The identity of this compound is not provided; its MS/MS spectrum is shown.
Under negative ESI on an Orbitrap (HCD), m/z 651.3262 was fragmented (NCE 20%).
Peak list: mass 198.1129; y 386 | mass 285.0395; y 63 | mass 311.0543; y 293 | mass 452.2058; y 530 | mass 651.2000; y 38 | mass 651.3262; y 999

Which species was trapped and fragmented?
[M-H]-
Formula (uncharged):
C36H48N2O9
Identify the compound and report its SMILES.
COC1C=CC=CC=CCC(OC(=O)C(C)NC(=O)C2CCCCC2)C(C)C(O)C(C)=CCCC2=C(O)C(=O)C=C(NC(=O)C1)C2=O
Identify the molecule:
Hydroxymycotrienin A
